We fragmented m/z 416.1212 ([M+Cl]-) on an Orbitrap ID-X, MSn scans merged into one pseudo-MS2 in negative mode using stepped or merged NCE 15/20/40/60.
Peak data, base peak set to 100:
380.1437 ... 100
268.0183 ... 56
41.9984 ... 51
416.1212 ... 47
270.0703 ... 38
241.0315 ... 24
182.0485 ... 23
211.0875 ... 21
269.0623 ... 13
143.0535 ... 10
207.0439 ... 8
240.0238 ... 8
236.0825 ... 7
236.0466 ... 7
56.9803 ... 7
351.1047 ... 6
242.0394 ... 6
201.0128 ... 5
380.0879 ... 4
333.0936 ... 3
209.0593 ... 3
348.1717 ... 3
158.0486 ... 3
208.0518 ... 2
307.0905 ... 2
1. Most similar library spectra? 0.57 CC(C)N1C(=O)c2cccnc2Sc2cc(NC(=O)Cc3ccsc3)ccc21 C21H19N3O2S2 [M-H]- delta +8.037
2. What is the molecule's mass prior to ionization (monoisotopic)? 381.1511
3. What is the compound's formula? C21H23N3O2S
4. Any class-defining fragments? 41.9984 = cyanate
5. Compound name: N-(6-ETHYL-5-OXO-5,6-DIHYDROPYRIDO[2,3-B][1,5]BENZOTHIAZEPIN-9-YL)CYCLOHEXANECARBOXAMIDE
6. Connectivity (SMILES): CCN1C(=O)c2cccnc2Sc2cc(NC(=O)C3CCCCC3)ccc21
